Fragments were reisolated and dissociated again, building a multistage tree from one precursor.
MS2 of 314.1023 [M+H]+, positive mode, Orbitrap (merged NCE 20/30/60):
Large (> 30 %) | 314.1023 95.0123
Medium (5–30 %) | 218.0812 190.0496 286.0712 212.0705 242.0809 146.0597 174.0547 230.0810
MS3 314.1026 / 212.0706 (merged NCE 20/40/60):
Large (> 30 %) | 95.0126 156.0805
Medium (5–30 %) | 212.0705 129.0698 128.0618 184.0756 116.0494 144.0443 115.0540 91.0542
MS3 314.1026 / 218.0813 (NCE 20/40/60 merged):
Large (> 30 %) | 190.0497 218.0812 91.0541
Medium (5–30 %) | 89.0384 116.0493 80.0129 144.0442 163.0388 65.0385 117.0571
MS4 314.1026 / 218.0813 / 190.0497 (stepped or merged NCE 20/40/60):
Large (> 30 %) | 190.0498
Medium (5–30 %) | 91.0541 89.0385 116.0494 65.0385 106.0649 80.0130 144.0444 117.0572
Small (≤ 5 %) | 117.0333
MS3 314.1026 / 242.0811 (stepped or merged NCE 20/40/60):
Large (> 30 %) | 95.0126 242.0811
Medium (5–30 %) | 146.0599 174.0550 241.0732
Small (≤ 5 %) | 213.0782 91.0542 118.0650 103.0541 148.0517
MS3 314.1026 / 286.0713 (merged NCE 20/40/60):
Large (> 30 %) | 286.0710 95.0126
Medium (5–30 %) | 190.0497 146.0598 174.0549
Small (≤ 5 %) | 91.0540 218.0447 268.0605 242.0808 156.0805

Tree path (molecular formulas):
C17H16NO5+, minus C4H6O3 gives C13H10NO2+
C17H16NO5+, minus C5H4O2 gives C12H12NO3+, minus C2H4 gives C10H8NO3+
C17H16NO5+, minus C3H4O2 gives C14H12NO3+
C17H16NO5+, minus C2H4 gives C15H12NO5+
{"formula": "C17H15NO5", "class": "Benzofurans", "smiles": "CCOC(=O)c1oc2ccc(NC(=O)c3ccco3)cc2c1C"}
